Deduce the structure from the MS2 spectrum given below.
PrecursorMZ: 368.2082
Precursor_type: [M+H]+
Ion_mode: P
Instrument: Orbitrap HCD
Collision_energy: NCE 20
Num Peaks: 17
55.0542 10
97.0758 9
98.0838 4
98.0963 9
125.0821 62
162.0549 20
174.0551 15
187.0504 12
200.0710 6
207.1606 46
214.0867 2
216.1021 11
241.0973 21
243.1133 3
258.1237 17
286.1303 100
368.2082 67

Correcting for [M+H]+, the parent compound comes out at 368.2082 - 1.0073 = 367.2009 Da.
For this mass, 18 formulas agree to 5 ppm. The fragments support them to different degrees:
C11H27FN9O2P 0.0 ppm, 94%
C20H25N5O2 +0.3 ppm, 100%
C15H28F3N5S -2.3 ppm, 94%
C15H26ClN9 +2.6 ppm, 89%
The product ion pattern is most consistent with C20H25N5O2 (mass error +0.3 ppm, RDBE 11).
Assign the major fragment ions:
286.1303 C14H16N5O2+, loss of C6H10
216.1021 C13H14NO2+, loss of C7H12N4
207.1606 C11H19N4+, loss of C9H7NO2
174.0551 C10H8NO2+, loss of C10H18N4
162.0549 C9H8NO2+, loss of C11H18N4
125.0821 C5H9N4+, loss of C15H17NO2
55.0542 C4H7+, loss of C16H19N5O2
Predicted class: Organoheterocyclic compounds > Quinolines and derivatives > Quinolones and derivatives
The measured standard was 3,4-Dehydro Cilostazol (C20H25N5O2), SMILES O=c1ccc2cc(OCCCCc3nnnn3C3CCCCC3)ccc2[nH]1.
